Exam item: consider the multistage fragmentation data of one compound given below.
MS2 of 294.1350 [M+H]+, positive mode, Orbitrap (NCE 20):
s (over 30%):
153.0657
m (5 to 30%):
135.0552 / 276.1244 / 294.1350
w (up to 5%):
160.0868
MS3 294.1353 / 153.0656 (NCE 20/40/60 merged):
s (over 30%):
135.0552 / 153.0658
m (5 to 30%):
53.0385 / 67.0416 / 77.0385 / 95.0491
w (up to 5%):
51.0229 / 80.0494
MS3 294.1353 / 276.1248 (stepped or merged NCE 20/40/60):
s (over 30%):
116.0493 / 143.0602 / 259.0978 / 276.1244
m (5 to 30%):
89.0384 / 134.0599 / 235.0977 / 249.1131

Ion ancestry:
C16H16N5O+, minus H2O gives C16H14N5+
Formula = C16H15N5O
Smiles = c1(-c2ccn[nH]2)cccc(NC(=O)c2n[nH]c3c2CCC3)c1
